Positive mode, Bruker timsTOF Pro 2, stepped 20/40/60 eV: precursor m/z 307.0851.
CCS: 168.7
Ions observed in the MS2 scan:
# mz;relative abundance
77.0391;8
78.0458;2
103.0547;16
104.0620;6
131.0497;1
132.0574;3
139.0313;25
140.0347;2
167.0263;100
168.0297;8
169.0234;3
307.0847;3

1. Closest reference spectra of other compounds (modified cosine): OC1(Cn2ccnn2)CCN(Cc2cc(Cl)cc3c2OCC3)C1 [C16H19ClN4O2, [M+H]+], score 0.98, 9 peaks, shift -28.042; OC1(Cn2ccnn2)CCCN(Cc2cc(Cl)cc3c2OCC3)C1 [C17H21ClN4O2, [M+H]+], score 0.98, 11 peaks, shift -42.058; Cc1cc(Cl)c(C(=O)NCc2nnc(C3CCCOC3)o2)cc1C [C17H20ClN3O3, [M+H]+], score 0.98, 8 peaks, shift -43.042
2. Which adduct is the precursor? [M+H]+
3. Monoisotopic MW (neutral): 306.0771
4. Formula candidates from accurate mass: C12H16ClFN2O4 (-1.4 ppm), C15H15ClN2O3 (+2.3 ppm), C13H20ClO4P (-3.1 ppm), C14H20Cl2O3 (-3.7 ppm); 67 CHNOPSFCl formulas within 10 ppm
5. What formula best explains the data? C15H15ClN2O3
6. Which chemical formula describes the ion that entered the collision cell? C15H16ClN2O3+
7. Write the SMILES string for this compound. O=C1NC(=O)C2CN(Cc3cc(Cl)cc4c3OCC4)CC12
8. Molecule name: (3aR,6aS)-5-[(5-chloro-2,3-dihydro-1-benzofuran-7-yl)methyl]-octahydropyrrolo[3,4-c]pyrrole-1,3-dione
